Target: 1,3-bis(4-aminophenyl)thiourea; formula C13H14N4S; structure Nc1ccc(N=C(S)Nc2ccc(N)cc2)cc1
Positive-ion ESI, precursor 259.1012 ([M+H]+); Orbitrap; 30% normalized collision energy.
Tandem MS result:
HIGH (>30%): 109.0759	151.0323. MID (5-30%): 93.0572. LOW (<5%): 92.0493	259.1013	107.0603.
